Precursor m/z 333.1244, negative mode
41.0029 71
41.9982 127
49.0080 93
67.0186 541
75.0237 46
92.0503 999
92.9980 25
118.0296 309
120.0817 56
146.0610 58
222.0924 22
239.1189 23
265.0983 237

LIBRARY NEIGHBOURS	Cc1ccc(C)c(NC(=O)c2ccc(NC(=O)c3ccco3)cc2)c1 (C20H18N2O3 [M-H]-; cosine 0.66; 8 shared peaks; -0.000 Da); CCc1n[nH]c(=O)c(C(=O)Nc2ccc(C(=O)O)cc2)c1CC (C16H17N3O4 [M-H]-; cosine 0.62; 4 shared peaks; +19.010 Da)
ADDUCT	[M-H]-
NEUTRAL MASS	334.1317
FORMULA	C20H18N2O3
SMILES	Cc1cc(C)cc(NC(=O)c2ccc(NC(=O)c3ccco3)cc2)c1
NAME	N-{4-[(3,5-dimethylanilino)carbonyl]phenyl}-2-furamide
INSTRUMENT	Orbitrap ID-X
COLLISION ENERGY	NCE 60
